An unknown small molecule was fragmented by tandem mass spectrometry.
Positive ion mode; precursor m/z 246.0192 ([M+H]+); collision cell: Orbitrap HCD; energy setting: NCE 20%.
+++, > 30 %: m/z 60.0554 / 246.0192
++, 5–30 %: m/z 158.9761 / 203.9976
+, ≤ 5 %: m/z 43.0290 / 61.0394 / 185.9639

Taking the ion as [M+H]+, the neutral mass is 246.0192 - 1.0073 = 245.0119 Da.
Got 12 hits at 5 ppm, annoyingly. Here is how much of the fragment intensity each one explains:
C8H9ClN3O2P -0.7 ppm, 100%
C7H5ClFN5O2 +1.4 ppm, 99%
C9H9Cl2N3O -1.4 ppm, 100%
Coverage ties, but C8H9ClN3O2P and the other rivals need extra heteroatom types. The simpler C9H9Cl2N3O is right (-1.4 ppm; RDBE 6).
My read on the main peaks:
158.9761 C7H5Cl2+, loss of C2H5N3O
60.0554 CH6N3+, loss of C8H4Cl2O
Substructures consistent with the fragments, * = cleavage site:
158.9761 *Cc1c(Cl)cccc1Cl
60.0554 *N=C(N)N
The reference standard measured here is guanfacine, C9H9Cl2N3O, NC(N)=NC(=O)Cc1c(Cl)cccc1Cl.
Molecule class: Benzene and substituted derivatives / Halobenzenes
